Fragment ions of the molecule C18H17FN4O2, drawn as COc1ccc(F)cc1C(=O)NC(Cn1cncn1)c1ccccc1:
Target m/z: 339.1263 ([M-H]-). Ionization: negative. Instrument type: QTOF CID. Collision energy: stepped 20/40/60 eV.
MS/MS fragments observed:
#1 68.026:100.0
#2 95.030:11.1
#3 270.094:37.0
#4 339.127:37.6
